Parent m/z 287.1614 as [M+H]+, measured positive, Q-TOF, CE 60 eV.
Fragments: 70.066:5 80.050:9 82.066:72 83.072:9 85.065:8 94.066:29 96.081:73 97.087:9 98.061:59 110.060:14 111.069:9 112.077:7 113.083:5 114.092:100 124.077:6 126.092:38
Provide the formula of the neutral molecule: C13H22N2O5. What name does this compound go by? 2-(methoxymethyl)-1-[2-(morpholin-4-yl)-2-oxoethyl]pyrrolidine-2-carboxylic acid. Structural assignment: COCC1(C(=O)O)CCCN1CC(=O)N1CCOCC1.
